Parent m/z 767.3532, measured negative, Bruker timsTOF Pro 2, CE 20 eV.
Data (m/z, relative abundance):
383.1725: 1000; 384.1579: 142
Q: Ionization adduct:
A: [2M-H]-
Q: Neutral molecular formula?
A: C20H24N4O4
Q: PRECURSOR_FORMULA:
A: C40H47N8O8-
Q: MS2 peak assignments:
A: 383.1725 C20H23N4O4-
